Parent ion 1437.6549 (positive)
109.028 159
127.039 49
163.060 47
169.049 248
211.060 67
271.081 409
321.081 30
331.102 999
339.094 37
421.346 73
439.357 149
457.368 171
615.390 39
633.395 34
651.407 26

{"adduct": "[M+H]+", "formula": "C67H104O33", "fragments": "331.102 C14H19O9+, 271.081 C12H15O7+, 169.049 C8H9O4+", "class": "Prenol lipids", "np_class": "Terpenoids; Triterpenoids; Oleanane triterpenoids", "groups": "carboxylic acid; ester; alcohol; glycoside", "name": "soyasaponin Ab", "smiles": "C1C2C3=CCC4C5(C)CCC(OC6OC(C(=O)O)C(O)C(O)C6OC6OC(CO)C(O)C(O)C6OC6OC(CO)C(O)C(O)C6O)C(C)(CO)C5CCC4(C)C3(C)CCC2(C)C(OC2OCC(O)C(OC3OC(COC(C)=O)C(OC(C)=O)C(OC(C)=O)C3OC(C)=O)C2O)C(O)C1(C)C", "main_family": "Fabaceae", "instrument": "Orbitrap ID-X", "collision_energy": "NCE 15"}
